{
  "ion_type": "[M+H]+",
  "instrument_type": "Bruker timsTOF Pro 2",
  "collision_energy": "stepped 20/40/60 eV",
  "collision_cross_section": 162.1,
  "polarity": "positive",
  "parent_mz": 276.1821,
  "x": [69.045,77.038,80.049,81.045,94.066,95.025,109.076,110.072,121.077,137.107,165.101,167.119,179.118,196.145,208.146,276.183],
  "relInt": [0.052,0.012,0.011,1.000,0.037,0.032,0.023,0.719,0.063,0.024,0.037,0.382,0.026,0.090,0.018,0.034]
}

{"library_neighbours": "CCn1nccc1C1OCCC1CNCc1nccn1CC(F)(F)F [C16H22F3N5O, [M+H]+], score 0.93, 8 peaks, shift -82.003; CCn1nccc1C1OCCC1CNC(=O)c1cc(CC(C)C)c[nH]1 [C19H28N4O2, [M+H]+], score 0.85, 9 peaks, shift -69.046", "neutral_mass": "275.1746", "formula": "C14H21N5O", "name": "{[(2R,3S)-2-(1-ethyl-1H-pyrazol-5-yl)oxolan-3-yl]methyl}[(1H-imidazol-2-yl)methyl]amine", "smiles": "C1CC(CNCc2ncc[nH]2)C(c2ccnn2CC)O1"}
